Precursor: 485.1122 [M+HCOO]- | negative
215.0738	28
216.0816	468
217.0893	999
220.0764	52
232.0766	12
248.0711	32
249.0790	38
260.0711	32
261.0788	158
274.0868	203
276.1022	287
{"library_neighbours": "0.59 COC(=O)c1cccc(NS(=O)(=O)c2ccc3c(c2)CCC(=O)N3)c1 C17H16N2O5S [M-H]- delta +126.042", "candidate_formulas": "C23H21ClN2O5 (+0.2 ppm), C12H19F3N10OS2 (+0.7 ppm), C14H31ClFN2O4PS2 (+1.0 ppm), C21H26ClO6P (-3.5 ppm), C23H22FN2O2PS (+3.7 ppm); 146 CHNOPSFCl formulas within 5 ppm", "formula": "C23H21ClN2O5", "fragments": "276.1022 C18H14NO2-; 274.0868 C18H12NO2-; 261.0788 C14H14ClN2O-; 217.0893 C16H11N-; 216.0816 C16H10N-", "class": "Alkaloids and derivatives / Harmala alkaloids", "smiles": "COC(=O)c1ccc(C2c3[nH]c4ccccc4c3CC(C(=O)OC)N2C(=O)CCl)cc1", "name": "RSL3", "instrument": "Orbitrap ID-X", "collision_energy": "NCE 60%"}
